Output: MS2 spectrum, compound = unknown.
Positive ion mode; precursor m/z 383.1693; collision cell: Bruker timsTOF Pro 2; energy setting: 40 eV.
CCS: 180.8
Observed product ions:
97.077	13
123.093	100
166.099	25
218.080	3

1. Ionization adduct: [M+H]+
2. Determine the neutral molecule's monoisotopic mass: 382.1617
3. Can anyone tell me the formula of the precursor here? C18H22F3N4O2+
4. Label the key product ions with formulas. 97.077 C5H9N2+
5. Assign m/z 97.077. C5H9N2+
6. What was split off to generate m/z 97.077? C13H13F3N2O2
7. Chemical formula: C18H21F3N4O2
8. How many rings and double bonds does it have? 9
9. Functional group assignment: urea; benzene ring; pyrazole; trifluoromethyl
10. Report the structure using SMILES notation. Cc1nn(C)cc1C(C)NC(=O)NC1(c2cccc(OC(F)(F)F)c2)CC1
